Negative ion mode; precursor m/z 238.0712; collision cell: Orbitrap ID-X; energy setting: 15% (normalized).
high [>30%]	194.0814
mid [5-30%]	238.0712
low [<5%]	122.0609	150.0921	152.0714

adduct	[M-H]-
candidate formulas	C6H14ClN5O3 (-0.2 ppm), C12H14FNOS (+1.9 ppm), C9H15F2NO2S (-2.8 ppm), C11H13NO5 (-3.7 ppm), C7H9F4N5 (-3.9 ppm)
formula	C11H13NO5
precursor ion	C11H12NO5-
name	3-[5-acetyl-4-(carboxymethyl)-1H-pyrrol-3-yl]propanoic acid
smiles	c1(CC(=O)O)c(CCC(=O)O)c[nH]c1C(C)=O
